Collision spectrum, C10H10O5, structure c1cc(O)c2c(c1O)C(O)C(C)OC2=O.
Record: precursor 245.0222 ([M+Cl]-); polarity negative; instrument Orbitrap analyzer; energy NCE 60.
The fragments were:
strong (>30%): 123.0449 [C7H7O2-] 122.0370 [C7H6O2-] 108.0214 [C6H4O2-] 93.0342 [C6H5O-]
medium (5-30%): 121.0292 [C7H5O2-] 111.0449 [C6H7O2-] 65.0393 [C5H5-]
weak (<5%): 150.0319 [C8H6O3-] 147.0450 [C9H7O2-]
